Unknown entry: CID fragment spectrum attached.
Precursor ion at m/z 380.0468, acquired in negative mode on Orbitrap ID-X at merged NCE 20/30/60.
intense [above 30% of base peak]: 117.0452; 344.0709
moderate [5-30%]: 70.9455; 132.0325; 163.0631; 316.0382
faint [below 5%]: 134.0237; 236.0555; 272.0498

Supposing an [M+Cl]- ion, M works out to 380.0468 - 34.9694 = 345.0774 Da.
Elemental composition C16H15N3O4S (-2.7 ppm, RDBE 11), picked from 46 formulas within 5 ppm.
Consistent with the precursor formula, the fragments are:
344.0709 C16H14N3O4S-, loss of hydrogen chloride (ClH)
272.0498 C13H10N3O2S-, loss of C3H5ClO2
134.0237 C7H4NO2-, loss of C9H11ClN2O2S
117.0452 C7H5N2-, loss of C9H10ClNO4S
Fragment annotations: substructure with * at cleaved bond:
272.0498 *c1ccc(NS(=O)(=O)c2c[nH]c3ncccc23)cc1
134.0237 *Nc1ccc(C(=O)O*)cc1
117.0452 *c1c[nH]c2ncccc12
Hence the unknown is c1(C(=O)OCC)ccc(NS(=O)(=O)c2c[nH]c3ncccc23)cc1, corresponding to C16H15N3O4S.
